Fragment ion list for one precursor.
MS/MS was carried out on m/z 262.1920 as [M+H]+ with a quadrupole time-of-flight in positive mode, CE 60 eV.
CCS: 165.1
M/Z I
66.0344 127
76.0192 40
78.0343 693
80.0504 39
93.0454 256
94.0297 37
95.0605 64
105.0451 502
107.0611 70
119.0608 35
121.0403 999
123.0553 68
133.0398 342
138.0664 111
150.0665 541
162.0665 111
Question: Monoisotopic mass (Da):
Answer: 261.1841
Question: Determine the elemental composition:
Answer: C15H23N3O
Question: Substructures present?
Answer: amide, aniline nitrogen, pyridine, pyrrolidine
Question: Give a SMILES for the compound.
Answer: c1cc(C(N)=O)cc(N2CCCC2CC(C)(C)C)n1
